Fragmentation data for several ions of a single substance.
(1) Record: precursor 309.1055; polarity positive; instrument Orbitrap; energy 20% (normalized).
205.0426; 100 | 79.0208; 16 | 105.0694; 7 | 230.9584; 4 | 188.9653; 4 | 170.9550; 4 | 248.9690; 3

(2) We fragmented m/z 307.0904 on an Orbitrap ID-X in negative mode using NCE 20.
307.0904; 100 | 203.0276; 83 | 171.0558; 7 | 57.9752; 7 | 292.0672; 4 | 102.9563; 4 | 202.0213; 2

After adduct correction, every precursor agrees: 308.0982 from 309.1055 as [M+H]+, 308.0977 from 307.0904 as [M-H]-.
{"formula": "C18H16N2OS", "fragments": "from the [M+H]+ precursor, 205.0426 C10H9N2OS+, 105.0694 C8H9+", "smiles": "CC(Sc1nc(=O)cc(-c2ccccc2)[nH]1)c1ccccc1"}
